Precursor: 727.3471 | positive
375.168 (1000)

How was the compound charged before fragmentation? [2M+Na]+
Top-ranked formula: C21H24N2O3
What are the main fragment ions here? 375.168 C21H24N2NaO3+
Ring/double-bond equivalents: 11
Instrument: Bruker timsTOF Pro 2
Which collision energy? 60 eV
CCS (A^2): 267.4
